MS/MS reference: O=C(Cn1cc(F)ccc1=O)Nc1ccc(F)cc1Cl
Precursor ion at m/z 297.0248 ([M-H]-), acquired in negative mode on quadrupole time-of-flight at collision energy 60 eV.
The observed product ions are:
# MZ,Int.,annotation
78.036,5,
79.018,6,C5H3O-
85.010,2,
92.014,4,C5H2NO-
98.017,7,
99.026,4,
106.030,7,C6H4NO-
108.023,3,
112.021,100,C5H3FNO-
113.998,3,
Collision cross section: 160.3
